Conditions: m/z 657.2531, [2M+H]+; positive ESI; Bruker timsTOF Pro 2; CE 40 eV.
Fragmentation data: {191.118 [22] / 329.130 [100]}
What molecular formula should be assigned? C18H17FN2O3. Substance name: (1R,9S)-11-(4-fluoro-2-hydroxybenzoyl)-7,11-diazatricyclo[7.3.1.0,2,7]trideca-2,4-dien-6-one. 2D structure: O=C(c1ccc(F)cc1O)N1CC2CC(C1)c1cccc(=O)n1C2.
